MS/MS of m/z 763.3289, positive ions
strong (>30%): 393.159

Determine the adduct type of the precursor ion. [2M+Na]+
Molecular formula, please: C21H23FN2O3
Assigned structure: CC1(C)COc2c(C(=O)N3CCC(Oc4ncccc4F)CC3)cccc21
Substance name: 2-{[1-(3,3-dimethyl-2,3-dihydro-1-benzofuran-7-carbonyl)piperidin-4-yl]oxy}-3-fluoropyridine
Which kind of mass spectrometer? Bruker timsTOF Pro 2
Collision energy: 40 eV
CCS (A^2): 284.0
